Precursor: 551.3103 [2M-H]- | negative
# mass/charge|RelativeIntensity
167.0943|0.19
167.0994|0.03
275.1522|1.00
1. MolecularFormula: C14H20N4O2
2. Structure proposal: O=C(C1CC2CC2C1)N1CCC(c2nc(=O)[nH][nH]2)CC1
3. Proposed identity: 5-{1-[(1R,3r,5S)-bicyclo[3.1.0]hexane-3-carbonyl]piperidin-4-yl}-2,3-dihydro-1H-1,2,4-triazol-3-one
4. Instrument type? Bruker timsTOF Pro 2
5. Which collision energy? 40 eV
6. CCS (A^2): 245.2
